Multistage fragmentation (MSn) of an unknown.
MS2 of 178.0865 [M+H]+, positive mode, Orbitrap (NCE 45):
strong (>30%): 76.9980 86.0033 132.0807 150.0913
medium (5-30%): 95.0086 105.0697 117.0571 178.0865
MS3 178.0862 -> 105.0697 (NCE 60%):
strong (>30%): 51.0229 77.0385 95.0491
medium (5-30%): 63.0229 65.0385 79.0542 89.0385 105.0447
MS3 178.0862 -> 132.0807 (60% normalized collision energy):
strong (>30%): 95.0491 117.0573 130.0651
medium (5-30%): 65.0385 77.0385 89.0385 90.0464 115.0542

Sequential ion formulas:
C10H12NO2+ -(CH2O2)-> C9H10N+
- Chemical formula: C10H11NO2
- Can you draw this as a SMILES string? O=C(O)c1ccc2c(n1)CCCC2
